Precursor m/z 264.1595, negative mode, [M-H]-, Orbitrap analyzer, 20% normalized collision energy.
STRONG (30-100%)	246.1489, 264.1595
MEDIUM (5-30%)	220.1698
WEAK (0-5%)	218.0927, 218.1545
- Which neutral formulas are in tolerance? C9H24N5O2P (+0.1 ppm), C8H20FN7O2 (+2.0 ppm), C15H23NO3 (-3.8 ppm); 5 CHNOPSFCl formulas within 5 ppm
- What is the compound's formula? C15H23NO3
- Main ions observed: 246.1489 C15H20NO2-; 220.1698 C14H22NO-
- Suggested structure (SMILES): C1CC(C)CCC1NC(=O)C1CC=CCC1C(=O)O
